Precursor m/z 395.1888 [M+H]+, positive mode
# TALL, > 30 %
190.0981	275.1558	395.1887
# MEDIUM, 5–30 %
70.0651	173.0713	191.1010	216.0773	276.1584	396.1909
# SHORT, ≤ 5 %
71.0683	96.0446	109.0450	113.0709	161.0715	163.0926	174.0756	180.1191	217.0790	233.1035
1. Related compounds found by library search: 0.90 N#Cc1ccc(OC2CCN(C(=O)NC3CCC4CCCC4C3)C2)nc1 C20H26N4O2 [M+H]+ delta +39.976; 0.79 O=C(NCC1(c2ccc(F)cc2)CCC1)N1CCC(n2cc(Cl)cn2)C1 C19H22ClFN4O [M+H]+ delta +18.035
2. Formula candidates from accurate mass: C23H27N2O2P (+1.3 ppm), C22H23FN4O2 (+2.6 ppm), C16H30F4O4S (+3.6 ppm), C13H27ClN8O4 (-7.2 ppm); 97 CHNOPSFCl formulas within 10 ppm
3. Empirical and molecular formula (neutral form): C22H23FN4O2
4. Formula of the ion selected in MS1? C22H24FN4O2+
5. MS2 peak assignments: 275.1558 C16H20FN2O+; 216.0773 C11H10N3O2+; 173.0713 C10H9N2O+; 163.0926 C11H12F+; 161.0715 C9H9N2O+; 70.0651 C4H8N+
6. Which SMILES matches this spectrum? N#Cc1ccc(OC2CCN(C(=O)NCC3(c4ccccc4F)CCC3)C2)nc1
7. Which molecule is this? 3-[(5-cyanopyridin-2-yl)oxy]-N-{[1-(2-fluorophenyl)cyclobutyl]methyl}pyrrolidine-1-carboxamide
8. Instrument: Bruker timsTOF Pro 2
9. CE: 20 eV
10. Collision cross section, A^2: 194.8
